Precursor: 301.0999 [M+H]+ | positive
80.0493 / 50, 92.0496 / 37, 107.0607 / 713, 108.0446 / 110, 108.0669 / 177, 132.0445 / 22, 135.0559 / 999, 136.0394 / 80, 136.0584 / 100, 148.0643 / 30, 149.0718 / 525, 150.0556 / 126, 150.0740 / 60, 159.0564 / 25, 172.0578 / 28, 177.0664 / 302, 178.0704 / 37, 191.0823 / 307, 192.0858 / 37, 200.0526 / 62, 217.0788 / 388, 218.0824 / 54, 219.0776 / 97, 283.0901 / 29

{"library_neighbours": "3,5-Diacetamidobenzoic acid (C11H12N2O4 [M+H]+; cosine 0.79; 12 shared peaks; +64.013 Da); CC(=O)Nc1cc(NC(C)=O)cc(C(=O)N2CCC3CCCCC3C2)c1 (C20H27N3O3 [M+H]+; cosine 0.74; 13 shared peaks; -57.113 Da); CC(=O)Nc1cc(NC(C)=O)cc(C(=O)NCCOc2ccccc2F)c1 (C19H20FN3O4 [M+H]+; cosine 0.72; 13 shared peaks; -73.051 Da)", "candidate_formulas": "C14H18FO4P (-0.2 ppm), C11H17ClN6S (+0.8 ppm), C13H14F2N2O4 (+1.5 ppm), C14H21O3PS (-7.6 ppm), C11H13F5N2O2 (+9.7 ppm); 48 CHNOPSFCl formulas within 10 ppm", "formula": "C13H14F2N2O4", "groups": "ester; amide; benzene ring", "smiles": "CC(=O)Nc1cc(NC(C)=O)cc(C(=O)OCC(F)F)c1", "instrument": "Bruker timsTOF Pro 2", "collision_energy": "40 eV", "ccs": "171.1"}
